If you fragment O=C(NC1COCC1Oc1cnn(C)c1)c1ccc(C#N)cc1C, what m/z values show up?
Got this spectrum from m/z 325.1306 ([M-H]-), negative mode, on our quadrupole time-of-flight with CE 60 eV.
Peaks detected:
167.064	5	C11H7N2-
140.052	3	C10H6N-
116.051	100	C8H6N-
97.041	21	C4H5N2O-
90.034	5
82.030	7	C4H4NO-
82.017	6	C3H2N2O-
70.030	3	C3H4NO-
